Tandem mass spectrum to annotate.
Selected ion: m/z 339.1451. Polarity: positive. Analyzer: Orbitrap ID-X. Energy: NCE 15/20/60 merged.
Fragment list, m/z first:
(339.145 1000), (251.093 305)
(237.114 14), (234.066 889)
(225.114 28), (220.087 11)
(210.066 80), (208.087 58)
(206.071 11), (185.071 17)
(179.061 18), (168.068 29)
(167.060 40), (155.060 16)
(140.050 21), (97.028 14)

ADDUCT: [M+H]+
NEUTRAL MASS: 338.1379
FORMULA: C18H18N4O3
RDBE: 12
GROUPS: amide, alcohol, benzene ring, pyridine, pyrazole
SMILES: c1ccc(-n2nc(C)c3cc(NC(=O)C4(O)CCOC4)cnc32)cc1
